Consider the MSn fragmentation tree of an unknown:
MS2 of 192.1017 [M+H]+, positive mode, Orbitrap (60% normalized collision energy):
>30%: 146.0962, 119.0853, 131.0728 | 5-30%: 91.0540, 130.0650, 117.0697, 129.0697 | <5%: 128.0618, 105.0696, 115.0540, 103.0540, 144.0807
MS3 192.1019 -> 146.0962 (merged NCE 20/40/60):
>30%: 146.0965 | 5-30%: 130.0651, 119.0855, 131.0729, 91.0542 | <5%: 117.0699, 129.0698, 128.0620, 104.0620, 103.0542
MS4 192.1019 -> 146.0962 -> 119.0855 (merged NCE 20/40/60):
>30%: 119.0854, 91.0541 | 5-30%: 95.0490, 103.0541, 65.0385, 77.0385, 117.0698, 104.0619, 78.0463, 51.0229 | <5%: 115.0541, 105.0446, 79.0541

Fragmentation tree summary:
C11H14NO2+ -(CH2O2)-> C10H12N+ -(CHN)-> C9H11+
formula: C11H13NO2
smiles: Cc1cccc2c1CCNC2C(=O)O
